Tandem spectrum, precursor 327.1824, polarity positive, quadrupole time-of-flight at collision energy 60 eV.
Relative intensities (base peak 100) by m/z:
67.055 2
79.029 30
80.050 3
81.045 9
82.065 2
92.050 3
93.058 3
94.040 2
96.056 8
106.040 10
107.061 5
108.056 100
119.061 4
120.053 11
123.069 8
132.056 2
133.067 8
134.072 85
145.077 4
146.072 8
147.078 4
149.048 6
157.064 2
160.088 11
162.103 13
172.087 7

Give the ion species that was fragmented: [M+H]+
What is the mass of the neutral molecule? 326.1743
Assign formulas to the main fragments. 162.103 C9H12N3+; 160.088 C9H10N3+; 146.072 C8H8N3+; 134.072 C7H8N3+; 108.056 C5H6N3+; 106.040 C5H4N3+; 81.045 C4H5N2+; 79.029 C4H3N2+
Formula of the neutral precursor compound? C18H22N4O2
Groups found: amide; methoxy; aniline nitrogen; benzene ring; piperidine; pyrimidine
Q: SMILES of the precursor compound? COc1ccccc1N(C)C(=O)C1CCN(c2ncccn2)CC1
